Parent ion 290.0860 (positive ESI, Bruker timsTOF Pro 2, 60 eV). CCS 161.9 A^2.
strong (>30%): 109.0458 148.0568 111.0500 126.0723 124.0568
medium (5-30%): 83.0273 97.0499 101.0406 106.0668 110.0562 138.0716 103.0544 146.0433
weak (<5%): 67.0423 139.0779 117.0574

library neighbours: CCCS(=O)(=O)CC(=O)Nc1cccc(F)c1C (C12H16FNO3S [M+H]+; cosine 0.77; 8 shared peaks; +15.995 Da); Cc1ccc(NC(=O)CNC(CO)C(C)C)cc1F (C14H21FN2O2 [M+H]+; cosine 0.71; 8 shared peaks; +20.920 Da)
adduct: [M+H]+
candidate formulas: C12H16FNO4S (+1.1 ppm), C8H15N7OS2 (+2.7 ppm), C12H11N5O4 (-8.2 ppm), C9H16N5O2PS (+8.6 ppm); 38 CHNOPSFCl formulas within 10 ppm
formula: C12H16FNO4S
fragments: 148.0568 C9H7FN+, 138.0716 C8H9FN+, 126.0723 C7H9FN+, 124.0568 C7H7FN+, 117.0574 C8H7N+, 109.0458 C7H6F+
rdbe: 5
groups: amide, sulfone, methoxy, benzene ring, aryl fluoride
smiles: COCCS(=O)(=O)CC(=O)Nc1cc(F)ccc1C
